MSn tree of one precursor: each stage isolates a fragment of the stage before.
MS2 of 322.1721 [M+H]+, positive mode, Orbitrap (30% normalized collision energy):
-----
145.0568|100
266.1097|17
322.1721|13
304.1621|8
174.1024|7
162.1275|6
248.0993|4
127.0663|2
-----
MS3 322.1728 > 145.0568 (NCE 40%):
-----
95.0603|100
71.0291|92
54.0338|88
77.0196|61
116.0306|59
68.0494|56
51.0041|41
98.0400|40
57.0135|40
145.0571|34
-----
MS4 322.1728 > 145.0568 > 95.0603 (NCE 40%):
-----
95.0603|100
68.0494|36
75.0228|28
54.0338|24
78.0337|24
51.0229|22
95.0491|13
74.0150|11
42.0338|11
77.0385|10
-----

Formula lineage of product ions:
C17H22F2N3O+ -(C11H15NO)-> C6H7F2N2+ -(CF2)-> C5H7N2+
FORMULA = C17H21F2N3O
SMILES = CCC(C)c1ccc(NC(=O)Cn2nc(C(F)F)cc2C)cc1
